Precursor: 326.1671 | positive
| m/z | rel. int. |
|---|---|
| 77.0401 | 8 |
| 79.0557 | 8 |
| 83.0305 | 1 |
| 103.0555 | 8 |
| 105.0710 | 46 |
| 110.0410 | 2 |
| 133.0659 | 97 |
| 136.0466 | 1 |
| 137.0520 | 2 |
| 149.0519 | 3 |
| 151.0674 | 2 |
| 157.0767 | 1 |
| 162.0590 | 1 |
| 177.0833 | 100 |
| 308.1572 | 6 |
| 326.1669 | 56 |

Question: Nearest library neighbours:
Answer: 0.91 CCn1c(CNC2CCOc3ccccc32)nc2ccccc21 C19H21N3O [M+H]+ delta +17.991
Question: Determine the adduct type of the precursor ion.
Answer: [M+H]+
Question: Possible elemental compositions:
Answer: C10H23N5O7 (+0.2 ppm), C16H21F2N3O2 (-1.1 ppm), C19H20FN3O (+2.4 ppm), C9H18F3N9O (+3.6 ppm), C11H24FN5O3S (+4.4 ppm); 30 CHNOPSFCl formulas within 10 ppm
Question: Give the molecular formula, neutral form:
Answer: C19H20FN3O
Question: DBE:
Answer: 11
Question: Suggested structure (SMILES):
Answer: c12nc(CCNC(=O)c3ccc(C)cc3C)n(C)c1cccc2F
Question: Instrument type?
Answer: Bruker timsTOF Pro 2
Question: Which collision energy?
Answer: 20/40/60 eV combined
Question: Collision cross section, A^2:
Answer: 179.3
